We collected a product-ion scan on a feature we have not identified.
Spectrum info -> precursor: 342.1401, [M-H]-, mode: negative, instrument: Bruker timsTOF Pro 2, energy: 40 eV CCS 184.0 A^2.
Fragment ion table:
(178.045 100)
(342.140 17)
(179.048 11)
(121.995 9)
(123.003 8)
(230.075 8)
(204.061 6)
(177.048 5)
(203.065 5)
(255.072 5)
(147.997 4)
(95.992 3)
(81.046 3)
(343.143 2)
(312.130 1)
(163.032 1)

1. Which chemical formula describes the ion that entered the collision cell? C17H20N5OS-
2. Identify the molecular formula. C17H21N5OS
3. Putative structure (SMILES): CCc1nc(NC2CCCOC2c2cnn(C)c2)c2ccsc2n1
